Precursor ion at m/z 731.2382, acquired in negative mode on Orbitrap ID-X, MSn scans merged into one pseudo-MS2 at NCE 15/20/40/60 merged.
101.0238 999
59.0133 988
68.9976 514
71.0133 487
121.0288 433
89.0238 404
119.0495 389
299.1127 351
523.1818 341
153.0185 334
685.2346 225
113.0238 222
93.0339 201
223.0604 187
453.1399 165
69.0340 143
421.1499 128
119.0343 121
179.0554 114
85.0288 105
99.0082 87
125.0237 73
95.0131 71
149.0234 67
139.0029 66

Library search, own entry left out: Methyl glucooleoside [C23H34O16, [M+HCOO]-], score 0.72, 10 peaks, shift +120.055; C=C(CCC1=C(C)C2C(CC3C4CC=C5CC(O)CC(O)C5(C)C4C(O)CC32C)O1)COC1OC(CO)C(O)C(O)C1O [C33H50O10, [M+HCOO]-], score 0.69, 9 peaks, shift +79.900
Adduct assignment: [M+HCOO]-
Exact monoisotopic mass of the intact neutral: 686.2422
Suggest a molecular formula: C31H42O17
Main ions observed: 101.0238 C4H5O3-, 68.9976 C3HO2-, 59.0133 C2H3O2-
NP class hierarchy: Terpenoids; Monoterpenoids
What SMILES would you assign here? CC=C1C(OC2OC(CO)C(O)C(O)C2O)OC=C(C(=O)OC)C1CC(=O)OCC1OC(OCCc2ccc(O)cc2)C(O)C(O)C1O
Name: Nuezhenide
